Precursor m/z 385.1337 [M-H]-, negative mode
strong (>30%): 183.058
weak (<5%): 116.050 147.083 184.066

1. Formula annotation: C21H23ClN2O3
2. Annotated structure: CC(C)c1cc(Cl)c(C)cc1OCC(=O)N1c2ccccc2CC1C(N)=O
3. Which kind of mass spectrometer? Bruker timsTOF Pro 2
4. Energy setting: 60 eV
5. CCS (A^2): 198.3
